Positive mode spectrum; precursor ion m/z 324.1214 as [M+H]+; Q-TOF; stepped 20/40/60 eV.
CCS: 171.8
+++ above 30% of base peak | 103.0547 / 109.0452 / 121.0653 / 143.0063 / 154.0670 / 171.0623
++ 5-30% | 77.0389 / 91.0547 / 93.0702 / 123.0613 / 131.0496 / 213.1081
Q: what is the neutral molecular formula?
C17H16F3NO2
Which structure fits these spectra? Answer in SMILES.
c1(F)cccc(CC(=O)NC(C)c2cccc(OC(F)F)c2)c1
